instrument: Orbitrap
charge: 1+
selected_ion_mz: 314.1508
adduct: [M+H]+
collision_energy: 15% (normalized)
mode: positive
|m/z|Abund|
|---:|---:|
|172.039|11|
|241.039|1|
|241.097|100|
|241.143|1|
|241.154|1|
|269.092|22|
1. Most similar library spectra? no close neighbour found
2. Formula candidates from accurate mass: C12H22F3N3OS (-0.1 ppm), C11H25Cl2N5O (-0.3 ppm), C9H21ClFN7O2 (+1.9 ppm), C17H19N3O3 (+2.8 ppm), C8H24N7O2PS (-4.7 ppm); 16 CHNOPSFCl formulas within 5 ppm
3. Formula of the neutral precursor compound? C17H19N3O3
4. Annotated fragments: 269.092 C15H13N2O3+, 241.097 C14H13N2O2+, 172.039 C10H6NO2+
5. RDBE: 10
6. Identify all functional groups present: amide; benzene ring; pyrrolidine
7. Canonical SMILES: CN(C)C(=O)C1CCCN1C(=O)c1ocnc1-c1ccccc1
